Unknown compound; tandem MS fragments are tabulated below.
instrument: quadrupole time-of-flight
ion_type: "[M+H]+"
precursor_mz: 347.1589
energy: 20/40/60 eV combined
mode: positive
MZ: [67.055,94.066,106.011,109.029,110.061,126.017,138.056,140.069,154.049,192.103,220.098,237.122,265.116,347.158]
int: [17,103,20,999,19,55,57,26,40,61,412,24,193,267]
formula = C16H21F3N2O3
smiles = CCN(CC(F)(F)F)C(=O)C1CCCN(C(=O)c2ccc(C)o2)C1
